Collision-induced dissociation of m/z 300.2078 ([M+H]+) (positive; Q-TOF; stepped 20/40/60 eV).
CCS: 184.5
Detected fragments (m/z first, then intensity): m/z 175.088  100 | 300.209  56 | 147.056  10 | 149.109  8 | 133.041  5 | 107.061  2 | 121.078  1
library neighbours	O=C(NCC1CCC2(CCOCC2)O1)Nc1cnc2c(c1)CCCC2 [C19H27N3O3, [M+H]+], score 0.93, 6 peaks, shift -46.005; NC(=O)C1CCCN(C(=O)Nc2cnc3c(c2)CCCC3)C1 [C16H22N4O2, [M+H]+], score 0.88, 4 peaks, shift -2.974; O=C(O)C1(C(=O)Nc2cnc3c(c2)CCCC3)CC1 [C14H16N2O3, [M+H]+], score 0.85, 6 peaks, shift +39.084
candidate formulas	C10H27ClFN7 (+1.6 ppm), C18H25N3O (+2.5 ppm), C17H30ClNO (-3.6 ppm); 11 CHNOPSFCl formulas within 10 ppm
formula	C18H25N3O
precursor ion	C18H26N3O+
smiles	N(C(=O)N1CC2CCCCC21C)c1cnc2c(c1)CCCC2
